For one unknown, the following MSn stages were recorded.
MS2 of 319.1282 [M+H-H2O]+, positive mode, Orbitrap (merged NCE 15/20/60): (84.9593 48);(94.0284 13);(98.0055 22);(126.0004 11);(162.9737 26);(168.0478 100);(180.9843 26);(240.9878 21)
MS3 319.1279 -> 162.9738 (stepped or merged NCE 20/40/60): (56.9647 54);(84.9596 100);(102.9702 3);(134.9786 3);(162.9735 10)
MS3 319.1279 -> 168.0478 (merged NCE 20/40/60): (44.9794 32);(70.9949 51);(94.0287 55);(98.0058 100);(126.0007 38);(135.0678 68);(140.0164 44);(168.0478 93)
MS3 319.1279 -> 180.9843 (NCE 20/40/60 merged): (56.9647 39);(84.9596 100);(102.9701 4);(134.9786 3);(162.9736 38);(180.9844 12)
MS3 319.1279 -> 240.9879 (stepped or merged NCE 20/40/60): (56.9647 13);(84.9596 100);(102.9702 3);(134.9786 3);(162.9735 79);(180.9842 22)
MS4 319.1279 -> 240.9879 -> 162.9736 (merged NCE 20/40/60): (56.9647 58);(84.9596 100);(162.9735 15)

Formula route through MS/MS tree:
C17H20FN2OS+ -(C9H10FN)-> C8H10NOS+
FORMULA: C17H21FN2O2S
SMILES: CC(O)(CNCc1cnc(C2CCCO2)s1)c1ccc(F)cc1
